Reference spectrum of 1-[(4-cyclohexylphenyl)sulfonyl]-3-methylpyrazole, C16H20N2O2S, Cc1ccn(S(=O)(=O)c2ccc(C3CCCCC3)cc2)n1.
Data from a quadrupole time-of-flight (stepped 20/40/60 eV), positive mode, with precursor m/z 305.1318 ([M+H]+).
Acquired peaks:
strong (>30%): 91.0546 159.1174 187.1234 223.0792
medium (5-30%): 79.0544 81.0700 105.0704 115.0547 117.0703 129.0703 131.0860 305.1323
